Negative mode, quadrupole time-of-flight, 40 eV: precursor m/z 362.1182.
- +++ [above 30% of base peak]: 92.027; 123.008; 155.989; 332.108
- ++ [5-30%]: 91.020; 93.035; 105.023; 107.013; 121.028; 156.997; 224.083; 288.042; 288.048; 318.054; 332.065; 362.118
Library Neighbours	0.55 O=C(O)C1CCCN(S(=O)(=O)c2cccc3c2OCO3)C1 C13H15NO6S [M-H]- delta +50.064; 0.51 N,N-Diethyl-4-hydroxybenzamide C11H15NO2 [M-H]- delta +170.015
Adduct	[M-H]-
Candidate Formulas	C17H21N3O4S (+0.5 ppm), C15H23F2N3OS2 (+1.1 ppm), C17H21F4NOS (-6.9 ppm); 90 CHNOPSFCl formulas within 10 ppm
Formula	C17H21N3O4S
Groups	sulfonamide, benzene ring, pyridine
Smiles	CCN(CC)c1ccc(CNS(=O)(=O)c2cccc3c2OCO3)cn1
